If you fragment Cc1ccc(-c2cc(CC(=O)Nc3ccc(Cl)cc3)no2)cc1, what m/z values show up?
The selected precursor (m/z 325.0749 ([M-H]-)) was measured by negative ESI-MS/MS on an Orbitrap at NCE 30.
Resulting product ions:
117.070:43 126.011:938 144.081:48 145.065:25 171.068:100 172.076:999 279.008:50 325.073:111
